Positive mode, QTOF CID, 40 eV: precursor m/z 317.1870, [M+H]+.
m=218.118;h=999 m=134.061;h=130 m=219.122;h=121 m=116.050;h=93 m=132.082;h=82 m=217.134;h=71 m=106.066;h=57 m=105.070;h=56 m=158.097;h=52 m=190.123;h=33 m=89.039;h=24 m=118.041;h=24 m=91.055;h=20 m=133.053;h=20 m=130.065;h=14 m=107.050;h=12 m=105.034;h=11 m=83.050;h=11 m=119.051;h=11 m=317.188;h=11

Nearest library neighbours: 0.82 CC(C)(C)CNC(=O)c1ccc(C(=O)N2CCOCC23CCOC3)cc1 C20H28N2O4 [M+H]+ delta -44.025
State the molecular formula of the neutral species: C18H24N2O3
Formula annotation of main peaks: 218.118 C13H16NO2+; 217.134 C13H17N2O+; 190.123 C12H16NO+; 158.097 C11H12N+; 134.061 C8H8NO+; 132.082 C9H10N+; 116.050 C8H6N+; 106.066 C7H8N+
Which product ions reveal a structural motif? 91.055 = benzyl/tropylium
Proper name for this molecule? 2,2-dimethyl-N-[(4-{3-oxa-6-azabicyclo[3.1.1]heptane-6-carbonyl}phenyl)methyl]propanamide
Top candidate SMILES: c1cc(C(=O)N2C3COCC2C3)ccc1CNC(=O)C(C)(C)C
